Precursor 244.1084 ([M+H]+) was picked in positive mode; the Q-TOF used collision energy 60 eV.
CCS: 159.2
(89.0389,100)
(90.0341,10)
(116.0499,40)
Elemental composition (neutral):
C13H13N3O2
Give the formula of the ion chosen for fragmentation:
C13H14N3O2+
Which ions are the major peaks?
116.0499 C8H6N+; 89.0389 C7H5+
Structure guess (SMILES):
CC(C)c1noc(=O)n1Cc1cccc(C#N)c1
